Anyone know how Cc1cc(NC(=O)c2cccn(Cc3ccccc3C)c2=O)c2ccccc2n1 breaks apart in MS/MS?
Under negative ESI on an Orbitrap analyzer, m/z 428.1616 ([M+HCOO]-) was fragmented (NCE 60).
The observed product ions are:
high: 44.9976 | mid: 94.0289; 142.0656; 157.0755; 232.0862
